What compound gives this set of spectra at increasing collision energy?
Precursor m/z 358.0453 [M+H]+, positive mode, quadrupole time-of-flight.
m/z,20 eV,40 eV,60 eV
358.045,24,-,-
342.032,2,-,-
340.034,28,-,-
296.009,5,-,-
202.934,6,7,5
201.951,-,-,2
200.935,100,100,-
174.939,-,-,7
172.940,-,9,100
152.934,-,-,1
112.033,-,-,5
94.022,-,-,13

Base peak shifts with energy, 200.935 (C7H3BrFO+) first, then 172.940 (C6H3BrF+) at the top of the ramp.
1. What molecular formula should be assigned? C15H17BrFNO3
2. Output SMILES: O=C(O)CCC1CCCN(C(=O)c2cc(F)ccc2Br)C1
3. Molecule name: 3-[1-(2-bromo-5-fluorobenzoyl)piperidin-3-yl]propanoic acid
